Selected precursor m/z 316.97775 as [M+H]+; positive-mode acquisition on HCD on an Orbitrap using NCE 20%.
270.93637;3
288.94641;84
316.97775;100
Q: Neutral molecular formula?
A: C10H9IN2O2
Q: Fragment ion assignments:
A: 288.94641 C8H6IN2O2+, 270.93637 C8H4IN2O+
Q: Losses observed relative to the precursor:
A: C2H4 (ethylene) to 288.94641; C2H6O (ethanol) to 270.93637
Q: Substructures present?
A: ester; pyridine; imidazole
Q: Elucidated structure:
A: CCOC(=O)c1cccn2c(I)cnc12
